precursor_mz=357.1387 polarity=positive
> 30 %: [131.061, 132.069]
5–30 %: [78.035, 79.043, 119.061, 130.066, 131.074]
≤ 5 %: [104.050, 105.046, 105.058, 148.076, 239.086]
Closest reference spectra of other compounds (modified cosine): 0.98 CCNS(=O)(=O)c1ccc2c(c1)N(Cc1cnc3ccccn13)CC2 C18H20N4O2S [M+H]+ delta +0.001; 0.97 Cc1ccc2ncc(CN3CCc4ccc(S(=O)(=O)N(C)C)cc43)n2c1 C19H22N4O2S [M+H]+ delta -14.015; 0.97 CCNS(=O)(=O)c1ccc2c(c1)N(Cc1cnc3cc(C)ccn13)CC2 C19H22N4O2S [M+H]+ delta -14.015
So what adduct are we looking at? [M+H]+
Possible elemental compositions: C18H20N4O2S (+2.0 ppm), C15H18F6N2O (-2.6 ppm), C11H22F5N2O3P (+7.3 ppm), C9H19F2N8O3P (+8.0 ppm); 83 CHNOPSFCl formulas within 10 ppm
Empirical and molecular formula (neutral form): C18H20N4O2S
What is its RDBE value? 11
Proposed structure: CN(C)S(=O)(=O)c1ccc2c(c1)N(Cc1cnc3ccccn13)CC2
Record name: 1-({imidazo[1,2-a]pyridin-3-yl}methyl)-N,N-dimethyl-2,3-dihydro-1H-indole-6-sulfonamide
MS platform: Bruker timsTOF Pro 2
CE: 60 eV
CCS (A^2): 181.1
